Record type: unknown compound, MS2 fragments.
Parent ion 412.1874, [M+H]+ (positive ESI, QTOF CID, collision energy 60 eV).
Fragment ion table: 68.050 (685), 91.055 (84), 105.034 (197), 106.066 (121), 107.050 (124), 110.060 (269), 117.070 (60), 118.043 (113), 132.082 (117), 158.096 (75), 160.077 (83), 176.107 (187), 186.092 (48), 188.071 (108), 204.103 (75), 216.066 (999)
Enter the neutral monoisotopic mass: 411.1794
What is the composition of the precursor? C22H26N3O5+
Assign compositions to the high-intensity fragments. 216.066 C12H10NO3+; 176.107 C11H14NO+; 110.060 C6H8NO+; 105.034 C7H5O+; 68.050 C4H6N+
Interpret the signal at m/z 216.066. C12H10NO3+
Loss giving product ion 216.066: C10H16N2O2
Are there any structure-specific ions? 105.034 = benzoyl, 91.055 = benzyl/tropylium
State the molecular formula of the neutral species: C22H25N3O5
Degrees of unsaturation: 12
Functional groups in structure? amide; imide; benzene ring; pyrrolidine
Can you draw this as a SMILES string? Cc1noc(C)c1COC1CCN(C(=O)c2ccc(CN3C(=O)CCC3=O)cc2)C1
